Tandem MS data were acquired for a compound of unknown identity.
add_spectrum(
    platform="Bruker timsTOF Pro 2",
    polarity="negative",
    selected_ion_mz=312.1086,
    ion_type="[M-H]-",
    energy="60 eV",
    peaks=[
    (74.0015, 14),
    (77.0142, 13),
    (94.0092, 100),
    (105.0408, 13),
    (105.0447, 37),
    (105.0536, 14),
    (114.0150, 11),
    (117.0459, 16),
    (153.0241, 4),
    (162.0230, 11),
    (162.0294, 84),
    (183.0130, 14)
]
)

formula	C13H14F3N5O
smiles	n1nc(C(F)(F)F)ccc1N1CC(OC)CC1c1ncc[nH]1
name	3-[(2S,4R)-2-(1H-imidazol-2-yl)-4-methoxypyrrolidin-1-yl]-6-(trifluoromethyl)pyridazine
